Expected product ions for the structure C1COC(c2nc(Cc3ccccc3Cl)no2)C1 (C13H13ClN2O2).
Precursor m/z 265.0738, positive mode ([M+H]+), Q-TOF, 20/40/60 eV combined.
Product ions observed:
265.0741 222 C13H14ClN2O2+
167.0376 248 C8H8ClN2+
132.0689 247 C8H8N2+
125.0161 999 C7H6Cl+
89.0391 159 C7H5+
71.0496 895 C4H7O+
